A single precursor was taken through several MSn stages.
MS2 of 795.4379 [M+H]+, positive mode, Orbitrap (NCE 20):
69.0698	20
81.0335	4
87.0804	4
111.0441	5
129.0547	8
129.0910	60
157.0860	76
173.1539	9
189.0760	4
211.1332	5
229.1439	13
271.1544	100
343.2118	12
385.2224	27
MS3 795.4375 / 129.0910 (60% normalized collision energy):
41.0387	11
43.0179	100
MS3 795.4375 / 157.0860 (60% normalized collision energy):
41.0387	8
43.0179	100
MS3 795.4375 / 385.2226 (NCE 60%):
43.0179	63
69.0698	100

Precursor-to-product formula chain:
C38H67O17+, minus C31H54O15 gives C7H13O2+
C38H67O17+, minus C30H54O14 gives C8H13O3+
C38H67O17+, minus C18H34O10 gives C20H33O7+
formula: C38H66O17
smiles: CCC(C)C(OC(C)=O)C(=O)OC(C(=O)OC(C(=O)OC(C(=O)OC(C(=O)OCC(O)C(O)C(O)C(O)CO)C(C)CC)C(C)CC)C(C)CC)C(C)CC
